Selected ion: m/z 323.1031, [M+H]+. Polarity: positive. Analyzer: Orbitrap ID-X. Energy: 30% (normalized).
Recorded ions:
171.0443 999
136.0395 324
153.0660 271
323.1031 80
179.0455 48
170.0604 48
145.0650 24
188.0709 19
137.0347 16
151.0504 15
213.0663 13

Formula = C18H14N2O4
Smiles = O=C(NN=Cc1ccc(O)c(O)c1)c1cc2ccccc2cc1O
Name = Dynasore
